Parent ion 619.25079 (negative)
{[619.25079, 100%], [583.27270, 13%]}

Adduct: [M+Cl]-
Neutral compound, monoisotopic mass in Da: 584.2833
Which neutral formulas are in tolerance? C25H47F2N4O3PS2 (+3.2 ppm), C29H44O12 (-3.2 ppm), C18H45FN8O8S2 (+4.8 ppm); 221 CHNOPSFCl formulas within 5 ppm
Provide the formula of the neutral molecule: C29H44O12
Biosynthetic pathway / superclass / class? Terpenoids / Steroids
Key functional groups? lactone, alcohol, glycoside, steroid-type tetracycle
Which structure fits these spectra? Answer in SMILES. CC1OC(OC2CC(O)C3(CO)C4C(O)CC5(C)C(C6=CC(=O)OC6)CCC5(O)C4CCC3(O)C2)C(O)C(O)C1O
What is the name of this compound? ouabain
Organism(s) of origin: Strophanthus kombe, Strophanthus gratus, Acokanthera schimperi, Acokanthera oppositifolia
Instrument: Orbitrap ID-X
Energy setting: NCE 20
